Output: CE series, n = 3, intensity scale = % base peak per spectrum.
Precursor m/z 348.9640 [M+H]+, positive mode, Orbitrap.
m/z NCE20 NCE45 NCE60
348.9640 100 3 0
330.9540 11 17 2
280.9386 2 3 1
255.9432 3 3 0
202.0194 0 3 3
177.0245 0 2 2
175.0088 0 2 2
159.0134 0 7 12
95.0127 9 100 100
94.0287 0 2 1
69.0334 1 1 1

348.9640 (C14H10BrN2O2S+) dominates at low energy and 95.0127 (C5H3O2+) at high energy.
formula	C14H9BrN2O2S
smiles	c1sc(NC(=O)c2ccco2)nc1-c1ccc(Br)cc1
name	N-[4-(4-bromophenyl)-1,3-thiazol-2-yl]-2-furamide
